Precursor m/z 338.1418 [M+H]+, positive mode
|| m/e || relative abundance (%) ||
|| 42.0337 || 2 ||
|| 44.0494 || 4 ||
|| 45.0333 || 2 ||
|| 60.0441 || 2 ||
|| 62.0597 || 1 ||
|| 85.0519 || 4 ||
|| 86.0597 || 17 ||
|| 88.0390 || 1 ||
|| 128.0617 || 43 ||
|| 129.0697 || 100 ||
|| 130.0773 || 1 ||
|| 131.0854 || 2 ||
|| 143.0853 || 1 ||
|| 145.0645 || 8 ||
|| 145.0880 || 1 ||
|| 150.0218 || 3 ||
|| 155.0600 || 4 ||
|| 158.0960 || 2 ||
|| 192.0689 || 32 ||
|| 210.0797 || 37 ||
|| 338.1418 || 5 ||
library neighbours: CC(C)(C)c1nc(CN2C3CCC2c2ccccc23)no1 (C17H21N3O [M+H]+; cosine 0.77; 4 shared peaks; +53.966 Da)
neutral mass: 337.1348
formula: C17H23NO4S
precursor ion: C17H24NO4S+
smiles: CC(C)S(=O)(=O)CC(=O)N1CCOC2(CCc3ccccc32)C1
instrument: Orbitrap ID-X
collision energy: NCE 20/30/60 merged
